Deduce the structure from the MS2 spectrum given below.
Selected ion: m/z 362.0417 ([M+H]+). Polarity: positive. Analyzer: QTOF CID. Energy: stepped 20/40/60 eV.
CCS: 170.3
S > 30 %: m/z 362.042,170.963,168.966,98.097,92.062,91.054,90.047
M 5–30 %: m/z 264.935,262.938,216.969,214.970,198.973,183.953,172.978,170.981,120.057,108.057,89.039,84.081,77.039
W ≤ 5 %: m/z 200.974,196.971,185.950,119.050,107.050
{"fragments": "262.938 C8H8BrO3S+; 168.966 C7H6Br+; 98.097 C6H12N+; 92.062 C7H8+; 91.054 C7H7+; 90.047 C7H6+; 89.039 C7H5+; 84.081 C5H10N+", "diagnostic_ions": "84.081 = tetrahydropyridinium (piperidine type); 77.039 = phenyl", "formula": "C14H20BrNO3S", "rdbe": "5", "smiles": "COc1cc(C)c(Br)cc1S(=O)(=O)N1CCC(C)CC1"}
